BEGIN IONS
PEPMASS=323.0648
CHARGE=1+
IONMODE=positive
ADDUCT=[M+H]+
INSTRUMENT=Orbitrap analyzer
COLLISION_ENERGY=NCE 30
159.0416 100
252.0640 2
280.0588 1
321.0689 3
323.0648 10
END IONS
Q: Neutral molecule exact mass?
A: 322.0565
Q: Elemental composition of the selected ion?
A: C15H10F3N2O3+
Q: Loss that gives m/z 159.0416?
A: C7H4N2O3
Q: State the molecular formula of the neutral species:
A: C15H9F3N2O3
Q: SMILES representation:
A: O=c1oc2cccnc2c(=O)n1Cc1cccc(C(F)(F)F)c1
